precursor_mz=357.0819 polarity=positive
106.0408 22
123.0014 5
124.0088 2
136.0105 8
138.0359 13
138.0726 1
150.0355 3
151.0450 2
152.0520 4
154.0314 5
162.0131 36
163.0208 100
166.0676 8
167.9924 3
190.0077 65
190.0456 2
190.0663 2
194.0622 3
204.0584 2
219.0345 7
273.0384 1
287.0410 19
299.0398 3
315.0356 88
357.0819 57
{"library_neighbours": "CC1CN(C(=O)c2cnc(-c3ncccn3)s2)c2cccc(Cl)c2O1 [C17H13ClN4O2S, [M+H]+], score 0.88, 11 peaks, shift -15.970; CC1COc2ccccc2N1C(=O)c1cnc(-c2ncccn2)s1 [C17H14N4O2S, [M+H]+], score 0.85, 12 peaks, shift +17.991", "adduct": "[M+H]+", "formula": "C17H13FN4O2S", "smiles": "CC1CN(C(=O)c2cnc(-c3ncccn3)s2)c2cccc(F)c2O1", "name": "8-fluoro-2-methyl-4-[2-(pyrimidin-2-yl)-1,3-thiazole-5-carbonyl]-3,4-dihydro-2H-1,4-benzoxazine", "instrument": "Bruker timsTOF Pro 2", "collision_energy": "40 eV", "ccs": "179.7"}
